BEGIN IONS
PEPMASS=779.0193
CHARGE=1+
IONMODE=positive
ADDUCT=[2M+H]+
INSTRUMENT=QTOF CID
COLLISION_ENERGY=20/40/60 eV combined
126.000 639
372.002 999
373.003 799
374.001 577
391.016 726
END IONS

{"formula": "C14H13ClFN3O3S2", "precursor_ion": "C28H27Cl2F2N6O6S4+"}
